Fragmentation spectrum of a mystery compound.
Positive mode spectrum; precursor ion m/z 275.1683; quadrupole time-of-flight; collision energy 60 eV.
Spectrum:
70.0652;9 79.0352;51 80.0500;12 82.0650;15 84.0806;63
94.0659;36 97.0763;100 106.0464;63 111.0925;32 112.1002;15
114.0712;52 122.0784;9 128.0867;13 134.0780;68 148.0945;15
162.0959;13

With [M+H]+ as the ion type, we get M = 275.1683 - 1.0073 = 274.1610.
10 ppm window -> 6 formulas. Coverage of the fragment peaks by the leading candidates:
C14H24ClFN2 -0.7 ppm, 61%
C12H20F2N4O +1.8 ppm, 100%
C15H19FN4 +6.0 ppm, 61%
Anyone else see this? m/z 134.0780 fits C6H10F2N+ from C12H20F2N4O but nothing from C15H19FN4.
Given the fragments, C12H20F2N4O is the most plausible formula (+1.8 ppm; RDBE 4).
Interpretation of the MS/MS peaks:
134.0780 C6H10F2N+, loss of C6H11N3O
114.0712 C6H9FN+, loss of C6H12FN3O
112.1002 C6H12N2+, loss of C6H9F2N2O
111.0925 C6H11N2+, loss of C6H10F2N2O
106.0464 C4H6F2N+, loss of C8H15N3O
97.0763 C5H9N2+, loss of C7H12F2N2O
84.0806 C5H10N+, loss of C7H11F2N3O
82.0650 C5H8N+, loss of C7H13F2N3O
79.0352 C3H5F2+, loss of C9H16N4O
Give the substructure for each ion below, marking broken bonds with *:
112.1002 *C(C)N1CCN(*)CC1
111.0925 *C(C)N1CCN(*)CC1
97.0763 *CN1CCN(*)CC1
79.0352 *CC(C)(F)F
Match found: C12H20F2N4O / Cc1noc(C(C)N2CCN(CC(C)(F)F)CC2)n1
